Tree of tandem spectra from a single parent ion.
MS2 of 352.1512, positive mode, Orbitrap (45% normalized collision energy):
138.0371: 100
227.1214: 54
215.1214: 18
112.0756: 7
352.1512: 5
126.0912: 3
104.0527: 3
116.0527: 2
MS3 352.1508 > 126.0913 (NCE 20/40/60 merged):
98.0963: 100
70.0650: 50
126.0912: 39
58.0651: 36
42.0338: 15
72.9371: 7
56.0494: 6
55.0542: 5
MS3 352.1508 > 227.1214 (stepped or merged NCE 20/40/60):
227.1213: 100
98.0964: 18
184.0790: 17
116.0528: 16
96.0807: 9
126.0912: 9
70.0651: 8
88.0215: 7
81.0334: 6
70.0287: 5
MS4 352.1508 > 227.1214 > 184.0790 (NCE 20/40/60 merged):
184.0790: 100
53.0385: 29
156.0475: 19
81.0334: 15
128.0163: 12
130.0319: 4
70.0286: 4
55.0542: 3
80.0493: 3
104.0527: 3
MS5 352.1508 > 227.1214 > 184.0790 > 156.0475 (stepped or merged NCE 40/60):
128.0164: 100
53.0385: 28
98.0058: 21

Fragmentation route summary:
C17H26N3OS2+ -(C10H14N2S2)-> C7H12NO+
C17H26N3OS2+ -(C6H7NS)-> C11H19N2OS+ -(C2H5N)-> C9H14NOS+ -(C2H4)-> C7H10NOS+
Which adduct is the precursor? [M+H]+. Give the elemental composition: C17H25N3OS2. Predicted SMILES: c12sc(CN3CCCC(C(=O)N4CCSCC4)C3)nc1CCC2.
